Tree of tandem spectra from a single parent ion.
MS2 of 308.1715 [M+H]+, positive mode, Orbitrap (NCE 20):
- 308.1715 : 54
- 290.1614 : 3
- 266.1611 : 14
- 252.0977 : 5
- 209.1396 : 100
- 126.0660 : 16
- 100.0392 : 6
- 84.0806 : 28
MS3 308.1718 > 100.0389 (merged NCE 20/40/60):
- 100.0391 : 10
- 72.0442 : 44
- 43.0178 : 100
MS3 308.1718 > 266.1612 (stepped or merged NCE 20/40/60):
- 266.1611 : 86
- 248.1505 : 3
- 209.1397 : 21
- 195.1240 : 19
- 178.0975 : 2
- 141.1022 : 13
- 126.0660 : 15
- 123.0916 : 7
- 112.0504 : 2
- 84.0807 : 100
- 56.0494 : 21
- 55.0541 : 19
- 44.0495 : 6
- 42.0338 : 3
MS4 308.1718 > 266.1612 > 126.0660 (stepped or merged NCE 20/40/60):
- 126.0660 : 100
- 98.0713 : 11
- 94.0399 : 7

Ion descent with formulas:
C14H22N5O3+ -(C10H16N4O)-> C4H6NO2+
C14H22N5O3+ -(C2H2O)-> C12H20N5O2+ -(C7H12N2O)-> C5H8N3O+
FORMULA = C14H21N5O3
SMILES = COc1nccnc1NC1CCN(C(=O)CNC(C)=O)CC1
NAME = N-(2-{4-[(3-METHOXYPYRAZIN-2-YL)AMINO]PIPERIDIN-1-YL}-2-OXOETHYL)ACETAMIDE
